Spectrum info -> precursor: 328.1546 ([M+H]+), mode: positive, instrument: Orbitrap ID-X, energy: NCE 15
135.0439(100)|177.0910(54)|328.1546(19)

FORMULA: C19H21NO4
SMILES: CCCCOc1ccc(C(=O)NCc2ccc3c(c2)OCO3)cc1
